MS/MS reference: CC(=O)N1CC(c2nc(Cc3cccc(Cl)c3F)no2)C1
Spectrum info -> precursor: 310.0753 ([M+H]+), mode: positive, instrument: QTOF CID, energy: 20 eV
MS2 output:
over 30%	239.0388 [C11H9ClFN2O+] / 310.0757 [C14H14ClFN3O2+]
5 to 30%	143.0063 [C7H5ClF+] / 185.0289 [C8H7ClFN2+] / 268.0660 [C12H12ClFN3O+]
